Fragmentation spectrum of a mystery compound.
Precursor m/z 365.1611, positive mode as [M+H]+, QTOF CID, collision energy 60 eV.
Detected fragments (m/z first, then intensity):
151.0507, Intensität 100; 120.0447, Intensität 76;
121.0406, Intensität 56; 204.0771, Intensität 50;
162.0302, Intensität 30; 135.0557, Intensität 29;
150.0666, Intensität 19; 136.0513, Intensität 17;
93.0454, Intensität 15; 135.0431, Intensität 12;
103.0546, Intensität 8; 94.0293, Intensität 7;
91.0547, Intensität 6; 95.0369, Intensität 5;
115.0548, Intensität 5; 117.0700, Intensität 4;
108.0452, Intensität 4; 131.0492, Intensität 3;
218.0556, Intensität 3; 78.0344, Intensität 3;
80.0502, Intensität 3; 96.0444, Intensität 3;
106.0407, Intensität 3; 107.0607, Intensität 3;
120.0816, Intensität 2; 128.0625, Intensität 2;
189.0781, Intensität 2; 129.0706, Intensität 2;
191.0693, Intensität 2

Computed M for [M+H]+: 365.1611 - 1.0073 = 364.1538
Exam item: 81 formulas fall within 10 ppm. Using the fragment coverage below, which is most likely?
C20H20N4O3 +0.8 ppm, 99%
C10H18F2N10O3 +1.9 ppm, 93%
C17H21FN4O4 -2.4 ppm, 99%
C14H21N8O2P +3.6 ppm, 100%
Fragment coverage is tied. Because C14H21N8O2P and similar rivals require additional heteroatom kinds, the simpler C20H20N4O3 is chosen (+0.8 ppm; RDBE 13).
Assign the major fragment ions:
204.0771 C10H10N3O2+, loss of C10H11NO
162.0302 C7H4N3O2+, loss of C13H17NO
151.0507 C7H7N2O2+, loss of C13H14N2O
150.0666 C7H8N3O+, loss of C13H13NO2
136.0513 C6H6N3O+, loss of C14H15NO2
121.0406 C6H5N2O+, loss of C14H16N2O2
103.0546 C8H7+, loss of C12H14N4O3
94.0293 C5H4NO+, loss of C15H17N3O2
93.0454 C5H5N2+, loss of C15H16N2O3
Q: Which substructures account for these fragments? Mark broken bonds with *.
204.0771 *CC(*)c1nc(-c2ccncc2OC)no1
162.0302 *Oc1cnccc1-c1noc(*)n1
94.0293 *Oc1cnccc1*
ID: COc1cnccc1-c1noc(C2CCC(=O)N(C)C2c2ccccc2)n1  FORMULA: C20H20N4O3
